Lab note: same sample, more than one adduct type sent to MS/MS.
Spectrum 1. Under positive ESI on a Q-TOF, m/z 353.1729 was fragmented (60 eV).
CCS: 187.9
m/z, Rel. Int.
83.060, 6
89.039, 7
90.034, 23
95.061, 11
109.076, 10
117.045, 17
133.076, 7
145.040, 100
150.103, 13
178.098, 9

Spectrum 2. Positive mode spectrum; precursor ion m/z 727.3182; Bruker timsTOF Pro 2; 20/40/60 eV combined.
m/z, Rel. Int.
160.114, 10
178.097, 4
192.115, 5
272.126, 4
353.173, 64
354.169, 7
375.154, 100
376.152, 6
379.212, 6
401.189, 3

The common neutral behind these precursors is 352.1656 from 353.1729 as [M+H]+; 352.1645 from 727.3182 as [2M+Na]+.
1. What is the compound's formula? C18H20N6O2
2. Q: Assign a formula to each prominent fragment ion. from the [2M+Na]+ precursor, 375.154 C18H20N6NaO2+; 192.115 C10H14N3O+; 178.097 C9H12N3O+
3. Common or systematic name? N-[(2R,3R)-1-methyl-2-(1-methyl-1H-imidazol-5-yl)-6-oxopiperidin-3-yl]-1H-indazole-3-carboxamide
4. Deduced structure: CN1C(=O)CCC(NC(=O)c2n[nH]c3ccccc23)C1c1cncn1C
